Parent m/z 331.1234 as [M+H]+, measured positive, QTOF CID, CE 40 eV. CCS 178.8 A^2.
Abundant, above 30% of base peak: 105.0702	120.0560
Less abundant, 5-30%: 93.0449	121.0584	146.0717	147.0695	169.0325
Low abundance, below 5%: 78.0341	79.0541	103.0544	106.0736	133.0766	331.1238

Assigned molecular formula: C16H18N4O2S
Present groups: sulfonamide, benzene ring, pyridine
SMILES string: Cc1ccc(S(=O)(=O)NC(C)c2nnc3ccccn23)cc1C
